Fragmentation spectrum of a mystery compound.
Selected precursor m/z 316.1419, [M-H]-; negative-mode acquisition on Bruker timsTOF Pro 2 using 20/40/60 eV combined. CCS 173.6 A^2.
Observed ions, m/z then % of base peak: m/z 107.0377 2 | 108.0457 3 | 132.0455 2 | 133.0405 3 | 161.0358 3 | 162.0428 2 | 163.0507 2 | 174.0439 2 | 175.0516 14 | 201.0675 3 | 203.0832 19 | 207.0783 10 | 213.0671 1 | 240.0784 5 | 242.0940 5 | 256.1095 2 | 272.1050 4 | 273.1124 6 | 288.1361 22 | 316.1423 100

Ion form [M-H]-; neutral M computed as 316.1419 + 1.0073 = 317.1492.
Of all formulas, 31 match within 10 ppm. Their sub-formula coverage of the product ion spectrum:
C15H19N5O3 +1.2 ppm, 98%
C12H23ClF3N3O +3.2 ppm, 76%
C10H20ClN9O +3.9 ppm, 67%
C9H20N9O2P +4.5 ppm, 64%
m/z 207.0783 cannot arise from C12H23ClF3N3O, but from C15H19N5O3 it is readily C10H11N2O3-.
Result: C15H19N5O3 explains the most MS/MS signal at +1.2 ppm, RDBE 9.
The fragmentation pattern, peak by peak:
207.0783 C10H11N2O3-, loss of C5H7N3
203.0832 C11H11N2O2-, loss of C4H7N3O
175.0516 C9H7N2O2-, loss of C6H11N3O
161.0358 C8H5N2O2-, loss of C7H13N3O
108.0457 C6H6NO-, loss of C9H12N4O2
Structural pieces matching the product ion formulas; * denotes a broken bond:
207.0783 *C(CN(*)C(=O)c1cc(C)nc(O)c1)OC
203.0832 *C1CN(C(=O)c2cc(C)nc(O)c2)CC1*
175.0516 *CN(C*)C(=O)c1cc(C)nc(O)c1
108.0457 *c1cc(C)nc(O)c1
Compound: 4-[(3S,4S)-3-methoxy-4-(1-methyl-1H-1,2,3-triazol-4-yl)pyrrolidine-1-carbonyl]-6-methylpyridin-2-ol. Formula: C15H19N5O3. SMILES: COC1CN(C(=O)c2cc(C)nc(O)c2)CC1c1cn(C)nn1.
